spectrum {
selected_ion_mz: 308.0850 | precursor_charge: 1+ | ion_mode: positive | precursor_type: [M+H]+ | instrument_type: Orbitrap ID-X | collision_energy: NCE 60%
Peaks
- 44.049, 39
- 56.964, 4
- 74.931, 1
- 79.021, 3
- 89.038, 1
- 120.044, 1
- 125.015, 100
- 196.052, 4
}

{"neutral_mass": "307.0775", "precursor_ion": "C16H16ClFNO2+", "fragments": "196.052 C10H11ClNO+, 125.015 C7H6Cl+, 44.049 C2H6N+", "diagnostic_ions": "125.015 = chlorobenzyl", "formula": "C16H15ClFNO2", "rdbe": "9", "groups": "amide; benzene ring; aryl fluoride; aryl chloride", "smiles": "O=C(Cc1ccc(Cl)cc1)NCCOc1ccc(F)cc1"}
